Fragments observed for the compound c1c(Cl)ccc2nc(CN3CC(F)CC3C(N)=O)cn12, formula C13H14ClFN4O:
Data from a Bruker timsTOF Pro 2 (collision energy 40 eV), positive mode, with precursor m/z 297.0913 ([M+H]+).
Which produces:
Major, over 30%	165.0219 [C8H6ClN2+]
Moderate, 5 to 30%	139.0062
